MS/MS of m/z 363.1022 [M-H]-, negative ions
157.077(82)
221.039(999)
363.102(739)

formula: C17H20N2O5S
smiles: Cc1ccc2cccnc2c1S(=O)(=O)NCC1(C(=O)O)CCOCC1
instrument: Bruker timsTOF Pro 2
collision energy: 20 eV
ccs: 180.5
